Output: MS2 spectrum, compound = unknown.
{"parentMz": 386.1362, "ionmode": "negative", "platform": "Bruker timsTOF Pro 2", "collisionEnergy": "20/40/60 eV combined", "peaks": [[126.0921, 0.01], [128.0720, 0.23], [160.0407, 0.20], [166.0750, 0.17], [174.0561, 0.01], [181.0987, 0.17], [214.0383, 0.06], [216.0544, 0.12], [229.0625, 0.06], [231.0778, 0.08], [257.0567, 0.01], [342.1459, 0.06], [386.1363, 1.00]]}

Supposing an [M-H]- ion, M works out to 386.1362 + 1.0073 = 387.1435 Da.
Mass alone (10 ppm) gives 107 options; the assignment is C19H21N3O6, error +1.1 ppm, RDBE 11.
Fragments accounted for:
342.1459 C18H20N3O4-, loss of carbon dioxide (CO2)
231.0778 C12H11N2O3-, loss of C7H9NO3
229.0625 C12H9N2O3-, loss of C7H11NO3
181.0987 C9H13N2O2-, loss of C10H7NO4
166.0750 C8H10N2O2-, loss of C11H10NO4
160.0407 C9H6NO2-, loss of C10H14N2O4
128.0720 C6H10NO2-, loss of C13H10N2O4
The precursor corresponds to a C19H21N3O6 species with structure CN(CC(=O)N1CCCC(C(=O)O)C1)C(=O)c1ccc2c(c1)C(=O)N(C)C2=O.
